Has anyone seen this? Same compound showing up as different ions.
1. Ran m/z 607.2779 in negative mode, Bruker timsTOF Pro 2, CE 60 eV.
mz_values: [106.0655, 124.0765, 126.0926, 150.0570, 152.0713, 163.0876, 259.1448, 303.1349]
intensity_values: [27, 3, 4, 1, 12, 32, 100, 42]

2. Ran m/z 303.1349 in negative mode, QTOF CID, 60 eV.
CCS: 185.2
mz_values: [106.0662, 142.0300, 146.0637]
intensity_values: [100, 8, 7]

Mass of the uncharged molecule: 304.1426 from 607.2779 as [2M-H]-; 304.1422 from 303.1349 as [M-H]-.
What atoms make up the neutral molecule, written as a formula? C16H20N2O4. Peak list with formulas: from the [2M-H]- precursor, 303.1349 C16H19N2O4-; 259.1448 C15H19N2O2-; 163.0876 C9H11N2O-; 152.0713 C8H10NO2-; 106.0655 C7H8N-. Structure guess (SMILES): Cc1cc(NC(=O)CN2CCCCCC2=O)cc(C(=O)O)c1. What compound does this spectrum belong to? 3-methyl-5-[2-(2-oxoazepan-1-yl)acetamido]benzoic acid.
